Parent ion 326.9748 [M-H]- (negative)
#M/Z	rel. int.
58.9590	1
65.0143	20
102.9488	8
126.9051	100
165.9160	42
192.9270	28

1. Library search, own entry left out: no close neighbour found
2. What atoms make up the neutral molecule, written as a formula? C10H9IN4O
3. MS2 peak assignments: 192.9270 C3H2IN2-; 126.9051 I-; 65.0143 C3HN2-
4. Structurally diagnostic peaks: 126.9051 = iodide
5. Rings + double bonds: 8
6. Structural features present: amide, pyridine, pyrazole
7. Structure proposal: O=C(NCc1ccccn1)c1[nH]ncc1I
8. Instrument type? Orbitrap ID-X
9. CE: 60% (normalized)
